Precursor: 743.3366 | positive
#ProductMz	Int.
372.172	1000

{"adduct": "[2M+H]+", "formula": "C20H22FN3O3", "precursor_ion": "C40H45F2N6O6+", "fragments": "372.172 C20H23FN3O3+", "instrument": "Bruker timsTOF Pro 2", "collision_energy": "20 eV", "ccs": "269.5"}
